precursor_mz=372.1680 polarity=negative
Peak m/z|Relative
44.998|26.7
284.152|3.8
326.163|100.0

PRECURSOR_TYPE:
[M+HCOO]-
Provide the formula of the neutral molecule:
C17H21N5O2
Q: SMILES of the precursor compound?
CC(=O)N1CCCCC1C(=O)NCc1cccc(-n2cncn2)c1
Instrument:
Orbitrap ID-X
Energy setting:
15% (normalized)
